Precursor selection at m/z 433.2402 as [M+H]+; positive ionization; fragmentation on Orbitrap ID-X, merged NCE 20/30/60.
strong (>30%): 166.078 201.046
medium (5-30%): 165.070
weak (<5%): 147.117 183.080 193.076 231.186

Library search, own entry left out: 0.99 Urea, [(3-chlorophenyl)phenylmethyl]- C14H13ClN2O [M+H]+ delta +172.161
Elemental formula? C28H33ClN2
Which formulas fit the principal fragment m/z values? 231.186 C15H23N2+; 201.046 C13H10Cl+; 183.080 C10H14ClN+; 166.078 C13H10+; 165.070 C13H9+
Total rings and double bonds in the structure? 13
Which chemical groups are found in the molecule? tertiary amine; benzene ring; piperazine; aryl chloride
Structural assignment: CC(C)(C)c1ccc(CN2CCN(C(c3ccccc3)c3ccc(Cl)cc3)CC2)cc1
Known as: Buclizine
